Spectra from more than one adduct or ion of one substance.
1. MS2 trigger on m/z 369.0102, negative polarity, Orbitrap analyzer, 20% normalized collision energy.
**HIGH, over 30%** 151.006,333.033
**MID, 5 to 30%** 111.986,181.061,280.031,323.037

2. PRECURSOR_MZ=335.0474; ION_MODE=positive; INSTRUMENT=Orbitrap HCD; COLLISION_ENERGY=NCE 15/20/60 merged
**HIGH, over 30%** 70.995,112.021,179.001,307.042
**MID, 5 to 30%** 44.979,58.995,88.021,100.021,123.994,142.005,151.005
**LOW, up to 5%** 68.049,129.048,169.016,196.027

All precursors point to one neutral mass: 334.0408 from 369.0102 as [M+Cl]-; 334.0401 from 335.0474 as [M+H]+.
- Formula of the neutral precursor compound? C13H11ClN6OS
- Assign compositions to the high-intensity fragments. from the [M+Cl]- precursor, 333.033 C13H10ClN6OS-
- Output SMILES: n1ncn(-c2ccc(C(=O)NCc3cnc(C)s3)c(Cl)c2)n1
